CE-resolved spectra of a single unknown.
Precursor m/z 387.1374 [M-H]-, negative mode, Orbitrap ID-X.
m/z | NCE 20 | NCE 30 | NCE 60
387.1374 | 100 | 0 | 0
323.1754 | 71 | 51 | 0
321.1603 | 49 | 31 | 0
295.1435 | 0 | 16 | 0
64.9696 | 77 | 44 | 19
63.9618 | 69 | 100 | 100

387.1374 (C20H23N2O4S-) is most intense at low collision energy but is overtaken by 63.9618 (O2S-) at high collision energy.
1. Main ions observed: 323.1754 C20H23N2O2-; 321.1603 C20H21N2O2-; 295.1435 C18H19N2O2-; 64.9696 HO2S-; 63.9618 O2S-
2. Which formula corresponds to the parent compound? C20H24N2O4S
3. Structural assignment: COc1ccc(CCC(=O)Nc2ccc(N3CCCCS3(=O)=O)cc2)cc1
